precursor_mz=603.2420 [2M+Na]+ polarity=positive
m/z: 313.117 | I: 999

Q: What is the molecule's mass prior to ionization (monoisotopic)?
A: 290.1267
Q: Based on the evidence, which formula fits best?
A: C15H18N2O4
Q: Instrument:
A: Bruker timsTOF Pro 2
Q: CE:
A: 60 eV
Q: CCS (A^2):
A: 245.1
